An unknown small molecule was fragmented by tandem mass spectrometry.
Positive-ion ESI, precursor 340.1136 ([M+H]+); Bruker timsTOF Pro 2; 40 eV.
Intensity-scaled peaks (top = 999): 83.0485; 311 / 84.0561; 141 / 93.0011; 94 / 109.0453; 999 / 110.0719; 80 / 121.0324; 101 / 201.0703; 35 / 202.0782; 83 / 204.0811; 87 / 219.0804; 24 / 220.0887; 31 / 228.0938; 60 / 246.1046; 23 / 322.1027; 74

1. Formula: C15H18FN3O3S
2. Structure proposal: n1(CCS(=O)(=O)CC)ccc(NC(=O)Cc2cccc(F)c2)n1
3. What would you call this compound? N-{1-[2-(ethanesulfonyl)ethyl]-1H-pyrazol-3-yl}-2-(3-fluorophenyl)acetamide
